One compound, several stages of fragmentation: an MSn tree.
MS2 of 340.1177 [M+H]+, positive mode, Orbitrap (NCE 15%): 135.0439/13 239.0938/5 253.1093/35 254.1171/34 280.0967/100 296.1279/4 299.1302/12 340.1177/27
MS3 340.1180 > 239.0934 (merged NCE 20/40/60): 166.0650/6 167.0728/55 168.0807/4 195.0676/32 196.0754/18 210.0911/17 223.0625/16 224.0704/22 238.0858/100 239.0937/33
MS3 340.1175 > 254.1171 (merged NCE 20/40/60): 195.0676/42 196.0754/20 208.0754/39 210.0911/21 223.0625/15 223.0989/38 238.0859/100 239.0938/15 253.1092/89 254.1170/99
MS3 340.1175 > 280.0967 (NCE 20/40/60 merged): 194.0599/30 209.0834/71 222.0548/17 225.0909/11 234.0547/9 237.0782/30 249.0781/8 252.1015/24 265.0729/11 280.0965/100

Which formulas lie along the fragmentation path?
C19H18NO5+ -(C4H5O3)-> C15H13NO2+
C19H18NO5+ -(C3H2O3)-> C16H16NO2+
C19H18NO5+ -(C2H4O2)-> C17H14NO3+
{"formula": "C19H17NO5", "smiles": "COc1ccc(-c2noc(CC(=O)O)c2-c2ccc(OC)cc2)cc1", "name": "mofezolac"}
